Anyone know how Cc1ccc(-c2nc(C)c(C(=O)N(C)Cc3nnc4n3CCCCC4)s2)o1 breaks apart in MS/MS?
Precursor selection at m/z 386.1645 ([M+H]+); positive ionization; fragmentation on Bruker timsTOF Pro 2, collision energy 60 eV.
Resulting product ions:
70.9954:21 96.0558:2 108.0449:5 109.0107:11 120.0573:2 123.0269:3 134.0602:6 137.0061:100 138.1025:6 139.0023:4 150.1028:4 178.0328:72 180.0291:5 206.0275:51 208.0251:4
CCS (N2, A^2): 200.2
